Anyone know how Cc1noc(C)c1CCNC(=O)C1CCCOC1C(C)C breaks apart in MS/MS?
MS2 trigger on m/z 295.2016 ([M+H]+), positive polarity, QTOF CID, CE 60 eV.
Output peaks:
| peak_mz | I(rel) |
| ---: | ---: |
| 65.039 | 25 |
| 67.042 | 57 |
| 67.055 | 70 |
| 71.050 | 31 |
| 77.039 | 67 |
| 79.055 | 112 |
| 80.050 | 41 |
| 81.070 | 92 |
| 82.066 | 999 |
| 91.055 | 41 |
| 109.102 | 46 |
| 123.092 | 21 |
| 124.076 | 72 |
